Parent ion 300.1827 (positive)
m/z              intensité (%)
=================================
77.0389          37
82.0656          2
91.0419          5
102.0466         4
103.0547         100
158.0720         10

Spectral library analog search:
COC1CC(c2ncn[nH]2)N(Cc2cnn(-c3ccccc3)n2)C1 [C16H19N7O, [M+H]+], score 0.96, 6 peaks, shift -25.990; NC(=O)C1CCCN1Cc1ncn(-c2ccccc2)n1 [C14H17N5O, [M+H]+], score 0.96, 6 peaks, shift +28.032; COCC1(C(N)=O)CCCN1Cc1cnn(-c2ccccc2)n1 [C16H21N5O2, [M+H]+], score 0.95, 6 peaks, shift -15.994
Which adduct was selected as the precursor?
[M+H]+
Formulas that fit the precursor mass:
C13H22FN5O2 (-1.1 ppm), C16H21N5O (+2.7 ppm), C12H26FNO6 (+3.4 ppm), C10H23F2N5O3 (-4.9 ppm); 15 CHNOPSFCl formulas within 10 ppm
Best-fit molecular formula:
C16H21N5O
Main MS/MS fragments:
158.0720 C9H8N3+; 77.0389 C6H5+
Propose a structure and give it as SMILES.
O=C(N)CC1CCN(Cc2cnn(-c3ccccc3)n2)CC1
Instrument:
Bruker timsTOF Pro 2
Energy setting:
60 eV
Collision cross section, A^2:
174.3
